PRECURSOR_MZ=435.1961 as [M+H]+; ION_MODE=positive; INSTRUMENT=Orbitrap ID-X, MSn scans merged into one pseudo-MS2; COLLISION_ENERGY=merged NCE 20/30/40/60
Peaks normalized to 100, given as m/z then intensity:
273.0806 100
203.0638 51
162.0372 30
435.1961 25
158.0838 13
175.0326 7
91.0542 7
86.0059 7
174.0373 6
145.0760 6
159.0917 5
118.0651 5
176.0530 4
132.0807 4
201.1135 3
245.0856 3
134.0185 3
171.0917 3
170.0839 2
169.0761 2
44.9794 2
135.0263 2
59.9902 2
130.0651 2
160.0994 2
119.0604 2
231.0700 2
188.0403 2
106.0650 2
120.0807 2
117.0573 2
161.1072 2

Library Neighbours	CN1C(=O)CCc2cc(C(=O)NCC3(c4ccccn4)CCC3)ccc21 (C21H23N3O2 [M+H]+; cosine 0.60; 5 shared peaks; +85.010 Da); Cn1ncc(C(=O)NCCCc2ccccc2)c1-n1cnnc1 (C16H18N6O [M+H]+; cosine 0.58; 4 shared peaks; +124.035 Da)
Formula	C23H26N6OS
Smiles	Cc1ccc(N2CCn3c(SCC(=O)N4CCN(c5ccccc5)CC4)nnc32)cc1
